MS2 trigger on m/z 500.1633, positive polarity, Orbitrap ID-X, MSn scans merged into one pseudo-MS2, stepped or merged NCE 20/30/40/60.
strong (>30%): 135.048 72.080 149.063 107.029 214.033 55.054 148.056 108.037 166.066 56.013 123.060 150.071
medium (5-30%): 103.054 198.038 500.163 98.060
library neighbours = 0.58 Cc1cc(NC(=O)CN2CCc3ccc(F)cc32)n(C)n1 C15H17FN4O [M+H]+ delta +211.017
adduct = [M+H]+
formula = C23H25F4N3O3S
precursor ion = C23H26F4N3O3S+
fragments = 214.033 C9H9FNO2S+, 107.029 C7H4F+, 72.080 C4H10N+
class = Carboxylic acids and derivatives / Amino acids, peptides, and analogues
smiles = O=C(C(Cc1cccc(C(F)(F)F)c1)NS(=O)(=O)c1cc(F)c2c(c1)CCNC2)N1CCCC1
name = PFI-2
